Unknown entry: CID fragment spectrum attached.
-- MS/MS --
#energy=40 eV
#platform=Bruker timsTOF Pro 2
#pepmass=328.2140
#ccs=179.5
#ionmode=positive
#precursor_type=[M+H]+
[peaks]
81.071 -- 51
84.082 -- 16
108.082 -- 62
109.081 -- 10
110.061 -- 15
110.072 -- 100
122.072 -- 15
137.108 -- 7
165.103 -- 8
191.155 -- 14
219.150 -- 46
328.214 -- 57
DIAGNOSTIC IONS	84.082 = tetrahydropyridinium (piperidine type)
FORMULA	C18H25N5O
GROUPS	amide; aniline nitrogen; nitrile; piperidine
SMILES	Cc1ccc(NC2CCN(C(=O)C3(C#N)CCCCC3)CC2)nn1
